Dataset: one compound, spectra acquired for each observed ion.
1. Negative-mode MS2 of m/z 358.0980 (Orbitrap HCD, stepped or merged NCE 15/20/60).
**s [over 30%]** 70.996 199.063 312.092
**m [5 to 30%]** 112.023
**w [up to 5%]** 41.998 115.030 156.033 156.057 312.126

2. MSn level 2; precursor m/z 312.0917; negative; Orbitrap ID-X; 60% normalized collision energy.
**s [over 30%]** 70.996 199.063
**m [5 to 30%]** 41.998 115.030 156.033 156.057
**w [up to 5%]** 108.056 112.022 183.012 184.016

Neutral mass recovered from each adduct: 313.0998 from 358.0980 as [M+HCOO]-, 313.0990 from 312.0917 as [M-H]-.
Question: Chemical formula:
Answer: C15H15N5OS
Question: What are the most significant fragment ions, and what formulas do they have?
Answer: from the [M+HCOO]- precursor, 312.092 C15H14N5OS-, 199.063 C10H7N4O-, 156.057 C9H6N3-, 112.023 C5H6NS-
Question: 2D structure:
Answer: Cc1nc(-c2cccc(NC(=O)c3sc(C)nc3C)c2)n[nH]1
